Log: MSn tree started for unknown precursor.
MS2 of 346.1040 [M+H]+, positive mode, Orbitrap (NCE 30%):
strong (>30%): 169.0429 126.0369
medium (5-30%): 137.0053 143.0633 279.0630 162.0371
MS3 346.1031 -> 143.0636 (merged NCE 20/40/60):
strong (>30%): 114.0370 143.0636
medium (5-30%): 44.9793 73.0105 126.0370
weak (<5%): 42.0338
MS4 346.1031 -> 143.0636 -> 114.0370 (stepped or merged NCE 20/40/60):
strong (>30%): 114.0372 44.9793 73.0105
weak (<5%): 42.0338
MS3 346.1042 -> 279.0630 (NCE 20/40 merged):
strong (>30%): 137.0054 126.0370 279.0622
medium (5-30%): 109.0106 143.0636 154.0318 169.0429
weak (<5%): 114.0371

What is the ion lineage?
C17H20N3OS2+ -(C11H9NOS)-> C6H11N2S+ -(CH3N)-> C5H8NS+
C17H20N3OS2+ -(C4H5N)-> C13H15N2OS2+
1. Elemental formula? C17H19N3OS2
2. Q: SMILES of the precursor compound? C(CC(=O)NCCc1nc(C)cs1)(c1ccsc1)n1cccc1
3. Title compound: EiM08-39271
